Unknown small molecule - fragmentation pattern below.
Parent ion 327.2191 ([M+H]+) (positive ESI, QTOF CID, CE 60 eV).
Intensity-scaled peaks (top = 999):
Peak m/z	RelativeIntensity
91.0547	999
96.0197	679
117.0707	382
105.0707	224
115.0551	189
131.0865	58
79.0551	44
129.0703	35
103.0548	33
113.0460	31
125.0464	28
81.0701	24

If [M+H]+ is correct, the neutral compound is 327.2191 - 1.0073 = 326.2118 Da.
Tolerance 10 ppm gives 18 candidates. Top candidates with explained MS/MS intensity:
C16H27FN4O2 +0.1 ppm, 92%
C17H31N2O2P -1.5 ppm, 65%
C19H26N4O +3.6 ppm, 100%
C16H30N4OS -6.8 ppm, 92%
C12H23FN10 +8.3 ppm, 74%
Best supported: C19H26N4O, mass error +3.6 ppm, RDBE 9.
With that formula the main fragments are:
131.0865 C10H11+, loss of C9H16N4O
129.0703 C10H9+, loss of C9H18N4O
117.0707 C9H9+, loss of C10H18N4O
115.0551 C9H7+, loss of C10H20N4O
105.0707 C8H9+, loss of C11H18N4O
103.0548 C8H7+, loss of C11H20N4O
96.0197 C3H2N3O+, loss of C16H25N
91.0547 C7H7+, loss of C12H20N4O
79.0551 C6H7+, loss of C13H20N4O
Structure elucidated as CC1(c2ccccc2)CCCN(C(=O)c2ncn(C(C)(C)C)n2)C1; its formula is C19H26N4O.
